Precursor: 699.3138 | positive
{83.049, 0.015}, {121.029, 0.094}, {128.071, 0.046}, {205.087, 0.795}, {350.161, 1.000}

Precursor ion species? [2M+H]+
Write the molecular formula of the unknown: C18H23NO6
What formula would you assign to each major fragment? 350.161 C18H24NO6+, 205.087 C12H13O3+, 121.029 C7H5O2+
Propose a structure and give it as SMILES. O=C(O)CC1CN(C(=O)c2cccc(OCC3CCCO3)c2)CCO1
Instrument: Bruker timsTOF Pro 2
Collision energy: 20/40/60 eV combined
CCS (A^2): 262.3
